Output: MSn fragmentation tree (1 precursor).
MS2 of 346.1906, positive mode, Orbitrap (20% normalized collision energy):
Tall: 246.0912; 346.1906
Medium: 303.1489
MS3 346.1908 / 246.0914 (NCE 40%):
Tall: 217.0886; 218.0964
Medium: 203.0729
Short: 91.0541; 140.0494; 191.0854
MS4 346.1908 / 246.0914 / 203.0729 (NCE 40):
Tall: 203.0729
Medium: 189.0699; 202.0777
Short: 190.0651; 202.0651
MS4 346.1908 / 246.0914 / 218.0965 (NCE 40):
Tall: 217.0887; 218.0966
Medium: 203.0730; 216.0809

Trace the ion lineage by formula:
C22H24N3O+, minus C5H12N2 gives C17H12NO+, minus C2H3O gives C15H9N+
C22H24N3O+, minus C5H12N2 gives C17H12NO+, minus CO gives C16H12N+
Which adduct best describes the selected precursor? [M+H]+
Write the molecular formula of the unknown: C22H23N3O
Output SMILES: Cc1cccc(-c2cc(C(=O)N3CCN(C)CC3)c3ccccc3n2)c1
